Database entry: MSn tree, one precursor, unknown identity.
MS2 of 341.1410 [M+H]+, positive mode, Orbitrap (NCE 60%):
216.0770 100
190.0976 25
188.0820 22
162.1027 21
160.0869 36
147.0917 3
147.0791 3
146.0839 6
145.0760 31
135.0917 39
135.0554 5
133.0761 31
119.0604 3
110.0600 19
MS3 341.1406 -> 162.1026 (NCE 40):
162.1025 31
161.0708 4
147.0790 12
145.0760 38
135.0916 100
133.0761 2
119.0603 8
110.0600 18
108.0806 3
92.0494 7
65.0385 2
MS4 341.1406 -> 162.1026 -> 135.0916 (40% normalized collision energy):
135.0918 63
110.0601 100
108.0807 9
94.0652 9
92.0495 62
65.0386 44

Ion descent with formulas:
C18H18FN4O2+ -(C9H6FNO2)-> C9H12N3+ -(CHN)-> C8H11N2+
Which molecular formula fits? C18H17FN4O2
Structural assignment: Cc1ccn2c(=O)c(NC(=O)Nc3ccc(C)c(F)c3)c(C)nc2c1
